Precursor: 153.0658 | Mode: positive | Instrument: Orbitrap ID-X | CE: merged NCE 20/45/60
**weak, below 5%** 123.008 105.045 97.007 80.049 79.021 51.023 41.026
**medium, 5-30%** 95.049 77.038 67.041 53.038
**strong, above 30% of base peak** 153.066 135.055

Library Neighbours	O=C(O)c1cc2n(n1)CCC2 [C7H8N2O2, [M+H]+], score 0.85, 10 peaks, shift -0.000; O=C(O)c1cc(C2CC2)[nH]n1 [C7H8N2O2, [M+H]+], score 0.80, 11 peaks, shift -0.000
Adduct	[M+H]+
Candidate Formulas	C7H8N2O2 (-0.4 ppm)
Formula	C7H8N2O2
Fragments	135.055 C7H7N2O+
Smiles	O=C(O)c1n[nH]c2c1CCC2
